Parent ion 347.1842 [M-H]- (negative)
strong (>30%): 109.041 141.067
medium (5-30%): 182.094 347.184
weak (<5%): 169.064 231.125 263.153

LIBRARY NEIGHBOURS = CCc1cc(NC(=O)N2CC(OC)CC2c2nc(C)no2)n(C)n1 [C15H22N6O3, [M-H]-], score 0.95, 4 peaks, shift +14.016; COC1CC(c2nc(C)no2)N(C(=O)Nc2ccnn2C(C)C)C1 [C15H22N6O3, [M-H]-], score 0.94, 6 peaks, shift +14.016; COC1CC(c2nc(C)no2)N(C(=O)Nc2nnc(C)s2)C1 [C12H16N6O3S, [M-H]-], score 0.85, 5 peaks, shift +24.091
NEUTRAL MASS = 348.1910
CANDIDATE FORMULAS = C16H24N6O3 (+1.4 ppm), C21H26F2O2 (+4.0 ppm), C10H25N10O2P (+4.4 ppm), C18H33ClO2S (+7.2 ppm), C16H29FN2O3S (+9.1 ppm); 36 CHNOPSFCl formulas within 10 ppm
FORMULA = C16H24N6O3
PRECURSOR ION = C16H23N6O3-
SMILES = CCCc1cc(NC(=O)N2CC(OC)CC2c2nc(C)no2)n(C)n1
INSTRUMENT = Bruker timsTOF Pro 2
COLLISION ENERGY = 20 eV
CCS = 192.7
